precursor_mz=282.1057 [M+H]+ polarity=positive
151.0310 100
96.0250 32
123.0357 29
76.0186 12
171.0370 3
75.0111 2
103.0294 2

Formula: C13H13F2N3O2
Smiles: CCCc1cc(C(=O)Nc2ccc(C(F)F)nc2)no1
Instrument: Bruker timsTOF Pro 2
Collision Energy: 60 eV
